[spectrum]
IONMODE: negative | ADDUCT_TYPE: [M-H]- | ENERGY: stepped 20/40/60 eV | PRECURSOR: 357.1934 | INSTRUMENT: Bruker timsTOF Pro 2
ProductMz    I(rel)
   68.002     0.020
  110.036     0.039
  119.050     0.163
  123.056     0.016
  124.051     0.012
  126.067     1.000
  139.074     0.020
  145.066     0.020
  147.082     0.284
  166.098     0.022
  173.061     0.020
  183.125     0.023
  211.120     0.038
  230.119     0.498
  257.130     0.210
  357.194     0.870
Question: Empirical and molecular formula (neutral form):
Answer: C19H26N4O3
Question: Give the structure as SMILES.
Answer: c1ccc2c(c1O)CCCC2C(=O)NC(C)(C)c1noc(CN(C)C)n1
